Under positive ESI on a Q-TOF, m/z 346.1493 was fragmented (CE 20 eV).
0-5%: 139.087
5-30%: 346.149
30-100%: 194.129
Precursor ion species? [M+H]+. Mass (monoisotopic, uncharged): 345.1413. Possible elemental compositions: C14H18F3N5O2 (+2.2 ppm), C13H23ClF3N3O2 (-3.1 ppm), C12H17F6N5 (+9.3 ppm); 57 CHNOPSFCl formulas within 10 ppm. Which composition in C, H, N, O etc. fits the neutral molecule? C14H18F3N5O2. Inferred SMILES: Cc1nnc(C2CCCN(Cc3nc(CC(F)(F)F)no3)C2C)o1.
